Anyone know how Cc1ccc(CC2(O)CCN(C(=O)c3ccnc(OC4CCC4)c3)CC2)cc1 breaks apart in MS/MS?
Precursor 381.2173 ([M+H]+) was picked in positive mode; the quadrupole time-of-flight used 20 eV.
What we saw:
(171.117,0.03)(C13H15+)  (309.161,0.29)(C19H21N2O2+)  (327.171,1.00)(C19H23N2O3+)  (363.207,0.07)(C23H27N2O2+)  (381.218,0.64)(C23H29N2O3+)
Ion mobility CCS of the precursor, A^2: 204.7
